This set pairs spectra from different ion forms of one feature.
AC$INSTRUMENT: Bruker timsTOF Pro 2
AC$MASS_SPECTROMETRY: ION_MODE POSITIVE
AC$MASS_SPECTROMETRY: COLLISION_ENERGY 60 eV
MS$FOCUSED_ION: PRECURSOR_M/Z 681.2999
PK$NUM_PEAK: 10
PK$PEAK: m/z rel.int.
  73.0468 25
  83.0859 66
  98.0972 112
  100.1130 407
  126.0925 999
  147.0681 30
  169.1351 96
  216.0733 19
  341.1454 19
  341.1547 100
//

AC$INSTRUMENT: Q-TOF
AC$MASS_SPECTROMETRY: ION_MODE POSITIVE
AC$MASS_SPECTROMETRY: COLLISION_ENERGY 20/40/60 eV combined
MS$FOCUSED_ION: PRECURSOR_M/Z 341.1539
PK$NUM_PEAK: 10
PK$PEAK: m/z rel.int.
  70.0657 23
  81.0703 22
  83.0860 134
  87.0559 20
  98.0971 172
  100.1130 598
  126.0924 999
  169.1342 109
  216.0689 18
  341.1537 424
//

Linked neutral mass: 340.1463 from 681.2999 as [2M+H]+, 340.1466 from 341.1539 as [M+H]+
{"formula": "C16H24N2O4S", "fragments": "from the [M+H]+ precursor, 169.1342 C9H17N2O+, 126.0924 C7H12NO+, 100.1130 C6H14N+, 98.0971 C6H12N+, 83.0860 C6H11+", "name": "N-[2-(4-methanesulfonylphenoxy)ethyl]-2-methylpiperidine-1-carboxamide", "smiles": "CC1CCCCN1C(=O)NCCOc1ccc(S(C)(=O)=O)cc1"}
